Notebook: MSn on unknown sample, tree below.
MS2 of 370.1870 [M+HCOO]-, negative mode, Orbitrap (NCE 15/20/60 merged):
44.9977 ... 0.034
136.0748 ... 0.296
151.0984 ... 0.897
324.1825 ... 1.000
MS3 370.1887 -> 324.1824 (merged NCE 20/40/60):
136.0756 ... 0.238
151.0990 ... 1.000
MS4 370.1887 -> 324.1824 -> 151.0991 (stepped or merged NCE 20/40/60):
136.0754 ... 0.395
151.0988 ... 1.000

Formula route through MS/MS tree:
C19H24N5O3- -(CH2O2)-> C18H22N5O- -(C11H11NO)-> C7H11N4-
- So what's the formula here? C18H23N5O
- Output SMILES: c1(N(C)C)nnc(C)cc1NC(=O)NC1Cc2ccccc2C1C
